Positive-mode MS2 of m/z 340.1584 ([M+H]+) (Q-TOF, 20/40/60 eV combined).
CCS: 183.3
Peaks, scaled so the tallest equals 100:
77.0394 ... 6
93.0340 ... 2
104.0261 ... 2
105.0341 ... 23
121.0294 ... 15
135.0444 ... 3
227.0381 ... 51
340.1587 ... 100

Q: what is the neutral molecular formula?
C17H25NO4S
Compound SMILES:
COCCS(=O)(=O)c1ccc(C(=O)N2CCCC2C(C)C)cc1
Compound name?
1-[4-(2-methoxyethanesulfonyl)benzoyl]-2-(propan-2-yl)pyrrolidine
